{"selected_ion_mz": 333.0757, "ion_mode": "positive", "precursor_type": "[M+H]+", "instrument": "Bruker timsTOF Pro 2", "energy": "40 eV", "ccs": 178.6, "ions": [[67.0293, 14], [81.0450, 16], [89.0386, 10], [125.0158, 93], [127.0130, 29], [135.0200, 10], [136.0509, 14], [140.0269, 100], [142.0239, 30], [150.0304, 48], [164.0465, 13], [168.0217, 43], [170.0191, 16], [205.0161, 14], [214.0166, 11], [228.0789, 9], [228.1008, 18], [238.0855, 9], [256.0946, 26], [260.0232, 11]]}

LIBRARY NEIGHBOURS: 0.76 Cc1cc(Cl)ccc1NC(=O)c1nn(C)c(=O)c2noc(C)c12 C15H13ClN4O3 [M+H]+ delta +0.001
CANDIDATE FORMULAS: C11H22FO4PS2 (+0.9 ppm), C11H14F2N6S2 (-1.6 ppm), C15H13ClN4O3 (+2.4 ppm), C13H14F6OS (+4.4 ppm); 99 CHNOPSFCl formulas within 10 ppm
FORMULA: C15H13ClN4O3
PRECURSOR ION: C15H14ClN4O3+
FRAGMENTS: 168.0217 C8H7ClNO+, 150.0304 C6H4N3O2+, 140.0269 C7H7ClN+, 136.0509 C6H6N3O+, 125.0158 C7H6Cl+
SMILES: Cc1c(Cl)cccc1NC(=O)c1nn(C)c(=O)c2noc(C)c12
